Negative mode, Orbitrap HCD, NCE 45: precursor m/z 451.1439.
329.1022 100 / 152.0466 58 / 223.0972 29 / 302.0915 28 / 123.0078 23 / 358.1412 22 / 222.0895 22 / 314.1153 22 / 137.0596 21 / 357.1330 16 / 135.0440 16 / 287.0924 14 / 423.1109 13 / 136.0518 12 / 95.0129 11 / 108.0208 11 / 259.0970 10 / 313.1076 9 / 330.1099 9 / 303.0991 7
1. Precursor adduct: [M-H]-
2. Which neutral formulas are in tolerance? C26H20F4N2O (0.0 ppm), C18H30ClF4O4P (+1.2 ppm), C23H24N4O4S (-1.4 ppm), C13H33N4O7PS2 (-3.7 ppm), C16H29N4O7PS (+3.8 ppm); 138 CHNOPSFCl formulas within 5 ppm
3. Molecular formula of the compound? C23H24N4O4S
4. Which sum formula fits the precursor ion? C23H23N4O4S-
5. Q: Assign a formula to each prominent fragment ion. 423.1109 C21H19N4O4S-
6. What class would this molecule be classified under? Imidazoles
7. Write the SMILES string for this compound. CCOc1ccc(S(=O)(=O)Nc2ccc(-c3cn4ccc(C)nc4n3)cc2)c(OCC)c1
